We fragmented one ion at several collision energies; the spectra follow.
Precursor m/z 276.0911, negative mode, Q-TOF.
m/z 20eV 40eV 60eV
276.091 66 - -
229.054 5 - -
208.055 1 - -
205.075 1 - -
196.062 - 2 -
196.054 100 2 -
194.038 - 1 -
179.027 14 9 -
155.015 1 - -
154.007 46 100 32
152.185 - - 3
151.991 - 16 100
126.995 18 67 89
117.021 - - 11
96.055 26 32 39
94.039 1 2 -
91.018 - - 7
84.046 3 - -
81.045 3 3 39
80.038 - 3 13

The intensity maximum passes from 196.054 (C10H11ClNO-) at low energy to 151.991 (C7H3ClNO-) at high energy.
ADDUCT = [M-H]-
FRAGMENTS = 196.054 C10H11ClNO-, 179.027 C10H8ClO-, 154.007 C7H5ClNO-, 151.991 C7H3ClNO-, 126.995 C6H4ClO-, 96.055 C4H6N3-, 81.045 C4H5N2-, 80.038 C4H4N2-
FORMULA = C14H16ClN3O
SMILES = Clc1ccc2c(c1)OCCCC2NCc1ncc[nH]1
NAME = 8-chloro-N-[(1H-imidazol-2-yl)methyl]-2,3,4,5-tetrahydro-1-benzoxepin-5-amine
